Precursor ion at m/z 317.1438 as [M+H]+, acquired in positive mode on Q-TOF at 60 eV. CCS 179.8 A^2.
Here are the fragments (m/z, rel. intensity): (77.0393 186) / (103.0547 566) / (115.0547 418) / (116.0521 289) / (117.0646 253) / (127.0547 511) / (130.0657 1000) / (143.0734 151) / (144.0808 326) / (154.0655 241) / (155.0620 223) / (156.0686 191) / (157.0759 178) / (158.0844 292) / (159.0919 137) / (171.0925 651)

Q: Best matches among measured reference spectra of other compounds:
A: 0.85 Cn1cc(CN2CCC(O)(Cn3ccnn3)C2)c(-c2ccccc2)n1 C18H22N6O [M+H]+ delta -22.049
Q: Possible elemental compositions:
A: C14H27Cl2FO2 (-2.2 ppm), C16H20N4OS (+2.3 ppm), C17H21N2O2P (+7.8 ppm); 43 CHNOPSFCl formulas within 10 ppm
Q: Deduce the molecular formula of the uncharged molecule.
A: C16H20N4OS
Q: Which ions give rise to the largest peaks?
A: 171.0925 C11H11N2+, 158.0844 C10H10N2+, 154.0655 C11H8N+
Q: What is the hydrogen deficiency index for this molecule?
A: 9
Q: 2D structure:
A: Cn1cc(CNC(=O)N2CCSCC2)c(-c2ccccc2)n1
Q: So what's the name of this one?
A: N-[(1-methyl-3-phenyl-1H-pyrazol-4-yl)methyl]thiomorpholine-4-carboxamide
